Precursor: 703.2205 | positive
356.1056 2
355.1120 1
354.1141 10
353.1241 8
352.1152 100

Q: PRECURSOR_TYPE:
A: [2M+H]+
Q: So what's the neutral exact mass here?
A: 351.1075
Q: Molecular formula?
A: C16H21N3O2S2
Q: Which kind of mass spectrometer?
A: Bruker timsTOF Pro 2
Q: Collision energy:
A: 20 eV
Q: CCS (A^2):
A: 248.8
